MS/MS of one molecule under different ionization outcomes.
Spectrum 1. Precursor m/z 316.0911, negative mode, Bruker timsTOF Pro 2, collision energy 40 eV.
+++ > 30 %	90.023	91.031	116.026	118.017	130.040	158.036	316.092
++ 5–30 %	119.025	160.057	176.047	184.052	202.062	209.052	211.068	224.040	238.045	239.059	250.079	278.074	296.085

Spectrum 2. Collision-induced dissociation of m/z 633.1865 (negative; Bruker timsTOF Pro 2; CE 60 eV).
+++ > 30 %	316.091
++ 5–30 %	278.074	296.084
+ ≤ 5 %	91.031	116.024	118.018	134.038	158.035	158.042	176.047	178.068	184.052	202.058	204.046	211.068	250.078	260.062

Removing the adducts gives 317.0984 from 316.0911 as [M-H]-; 317.0969 from 633.1865 as [2M-H]-.
Formula	C16H13F2N3O2
Fragments	from the [2M-H]- precursor, 316.091 C16H12F2N3O2-; 296.084 C16H11FN3O2-; 278.074 C16H9FN3O-; 176.047 C8H6N3O2-
Smiles	N#Cc1cc(C(=O)N2CC(O)CC2c2cc(F)ccc2F)c[nH]1
